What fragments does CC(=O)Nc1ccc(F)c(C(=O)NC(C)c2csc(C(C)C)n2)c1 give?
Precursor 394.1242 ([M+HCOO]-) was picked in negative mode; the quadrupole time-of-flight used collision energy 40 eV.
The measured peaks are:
mz 90.0346 abund 2 (C6H4N-), mz 110.0413 abund 22 (C6H5FN-), mz 132.0410 abund 3, mz 132.0445 abund 21 (C8H6NO-), mz 136.0209 abund 2 (C7H3FNO-), mz 152.0517 abund 100 (C8H7FNO-), mz 348.1209 abund 4 (C17H19FN3O2S-)
